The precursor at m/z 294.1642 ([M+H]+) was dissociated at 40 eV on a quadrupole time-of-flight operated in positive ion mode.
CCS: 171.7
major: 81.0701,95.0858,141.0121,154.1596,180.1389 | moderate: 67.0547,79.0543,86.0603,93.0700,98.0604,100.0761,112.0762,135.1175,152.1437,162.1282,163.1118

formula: C15H23N3OS
groups: urea; piperidine; thiazole
smiles: Cc1csc(NC(=O)N2CCCC3(CCCCC3)C2)n1
name: N-(4-methyl-1,3-thiazol-2-yl)-2-azaspiro[5.5]undecane-2-carboxamide
